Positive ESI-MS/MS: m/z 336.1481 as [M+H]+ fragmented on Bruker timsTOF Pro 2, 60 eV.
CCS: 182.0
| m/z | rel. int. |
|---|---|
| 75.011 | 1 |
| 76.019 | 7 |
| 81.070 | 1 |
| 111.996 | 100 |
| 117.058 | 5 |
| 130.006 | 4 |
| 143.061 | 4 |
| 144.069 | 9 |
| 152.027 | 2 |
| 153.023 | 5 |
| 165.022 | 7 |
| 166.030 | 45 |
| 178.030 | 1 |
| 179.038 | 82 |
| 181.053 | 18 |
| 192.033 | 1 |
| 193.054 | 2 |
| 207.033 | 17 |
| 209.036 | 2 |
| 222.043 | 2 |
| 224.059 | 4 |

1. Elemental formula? C17H22ClN3O2
2. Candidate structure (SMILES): CCc1nc2ccc(Cl)cn2c1C(=O)NC(C)C1(OC)CCC1
